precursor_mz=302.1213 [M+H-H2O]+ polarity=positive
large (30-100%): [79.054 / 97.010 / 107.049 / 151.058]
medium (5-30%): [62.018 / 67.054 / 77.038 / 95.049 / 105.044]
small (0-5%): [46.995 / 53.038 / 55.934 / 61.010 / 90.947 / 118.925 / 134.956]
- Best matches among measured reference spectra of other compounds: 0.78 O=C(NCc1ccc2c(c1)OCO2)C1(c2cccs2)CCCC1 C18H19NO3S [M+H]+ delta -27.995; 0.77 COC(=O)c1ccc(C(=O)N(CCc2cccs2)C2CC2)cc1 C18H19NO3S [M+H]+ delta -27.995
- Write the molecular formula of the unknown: C17H21NO3S
- PRECURSOR_FORMULA: C17H20NO2S+
- IHD? 8
- Write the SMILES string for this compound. O=C(NCCC(O)c1ccco1)C1(c2cccs2)CCCC1
- Instrument: Orbitrap ID-X
- Which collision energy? NCE 60
